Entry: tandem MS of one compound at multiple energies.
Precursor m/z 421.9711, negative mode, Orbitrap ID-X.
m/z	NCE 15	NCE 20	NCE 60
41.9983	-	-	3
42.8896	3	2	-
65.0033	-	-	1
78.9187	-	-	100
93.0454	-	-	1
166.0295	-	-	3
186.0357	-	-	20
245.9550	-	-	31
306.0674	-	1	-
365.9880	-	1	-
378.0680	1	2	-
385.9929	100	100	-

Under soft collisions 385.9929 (C17H10BrFN3O2-) leads; under hard collisions 78.9187 (Br-) leads.
{"adduct": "[M+Cl]-", "fragments": "385.9929 C17H10BrFN3O2-; 245.9550 C11H5BrNO-; 186.0357 C11H5FNO-; 78.9187 Br-", "formula": "C17H11BrFN3O2", "name": "ERK5-IN-2", "smiles": "O=C(Nc1cccnc1)c1cc(C(=O)c2c(F)cccc2Br)c[nH]1"}
